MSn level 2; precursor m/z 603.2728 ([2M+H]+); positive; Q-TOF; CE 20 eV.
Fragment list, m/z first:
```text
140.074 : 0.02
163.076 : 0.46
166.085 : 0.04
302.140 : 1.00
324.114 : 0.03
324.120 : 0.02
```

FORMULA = C17H19NO4
FRAGMENTS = 302.140 C17H20NO4+; 166.085 C9H12NO2+; 163.076 C10H11O2+
SMILES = CC(NC(=O)CCc1ccco1)c1ccc2c(c1)OCCO2
